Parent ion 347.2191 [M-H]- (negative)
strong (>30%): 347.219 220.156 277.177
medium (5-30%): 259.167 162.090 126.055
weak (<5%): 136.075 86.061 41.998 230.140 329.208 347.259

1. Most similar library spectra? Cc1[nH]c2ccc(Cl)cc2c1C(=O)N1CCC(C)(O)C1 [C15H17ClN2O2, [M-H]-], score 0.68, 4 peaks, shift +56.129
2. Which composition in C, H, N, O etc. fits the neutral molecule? C17H28N6O2
3. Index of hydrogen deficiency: 7
4. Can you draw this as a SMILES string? CCCC(=O)NCC(=O)Nc1c(C)nc(N2CCN(C)CC2)nc1C
5. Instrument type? Orbitrap ID-X
6. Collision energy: merged NCE 20/45/60
